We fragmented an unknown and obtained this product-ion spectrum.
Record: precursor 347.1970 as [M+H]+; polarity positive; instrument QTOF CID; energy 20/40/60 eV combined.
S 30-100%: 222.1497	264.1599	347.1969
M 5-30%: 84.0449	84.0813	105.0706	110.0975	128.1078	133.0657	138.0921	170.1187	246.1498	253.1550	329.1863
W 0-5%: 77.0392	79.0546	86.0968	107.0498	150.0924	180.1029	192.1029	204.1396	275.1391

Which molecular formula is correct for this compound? C19H26N2O4
Annotation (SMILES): CC1(C)CN(C(=O)CC2CCC(=O)N2)CC(COc2ccccc2)O1
